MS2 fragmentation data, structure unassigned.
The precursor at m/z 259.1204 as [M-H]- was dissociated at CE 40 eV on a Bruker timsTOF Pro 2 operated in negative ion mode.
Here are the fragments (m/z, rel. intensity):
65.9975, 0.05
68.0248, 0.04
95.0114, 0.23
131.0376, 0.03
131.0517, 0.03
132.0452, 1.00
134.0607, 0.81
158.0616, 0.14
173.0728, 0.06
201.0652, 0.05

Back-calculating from [M-H]-, 259.1204 + 1.0073 yields a neutral mass of 260.1277 Da.
11 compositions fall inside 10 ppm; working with C13H16N4O2 (+1.3 ppm; RDBE 8).
Working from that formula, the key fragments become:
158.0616 C10H8NO-, loss of C3H7N3O
134.0607 C8H8NO-, loss of C5H7N3O
132.0452 C8H6NO-, loss of C5H9N3O
131.0517 C9H7O-, loss of C4H8N4O
68.0248 C2H2N3-, loss of C11H13NO2
Conclusion: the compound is CCOc1ccc(CNC(=O)c2c[nH]nn2)cc1C, formula C13H16N4O2.
